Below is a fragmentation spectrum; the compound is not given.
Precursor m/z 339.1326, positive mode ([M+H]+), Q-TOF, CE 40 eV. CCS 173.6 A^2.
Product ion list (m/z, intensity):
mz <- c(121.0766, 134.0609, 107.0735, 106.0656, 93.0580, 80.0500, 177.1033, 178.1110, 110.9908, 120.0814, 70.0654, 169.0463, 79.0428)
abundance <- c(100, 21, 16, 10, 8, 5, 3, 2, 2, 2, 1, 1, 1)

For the [M+H]+ case the neutral comes to 339.1326 - 1.0073 = 338.1253 Da.
At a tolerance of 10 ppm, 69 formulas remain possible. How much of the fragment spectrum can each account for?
C14H18F4N2O3 -0.1 ppm, 100%
C17H17F3N2O2 +3.3 ppm, 100%
C11H19FN4O7 +4.6 ppm, 100%
On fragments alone C17H17F3N2O2 and C14H18F4N2O3 are a draw. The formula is C17H17F3N2O2 (+3.3 ppm, RDBE 9).
Sub-formulas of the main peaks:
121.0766 C7H9N2+, loss of C10H9F3O2
106.0656 C7H8N+, loss of C10H10F3NO2
Fragments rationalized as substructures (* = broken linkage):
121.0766 *N(C)Cc1ccncc1
The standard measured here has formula C17H17F3N2O2 and structure n1ccc(CN(C)C(=O)C(C)Oc2ccccc2C(F)(F)F)cc1.
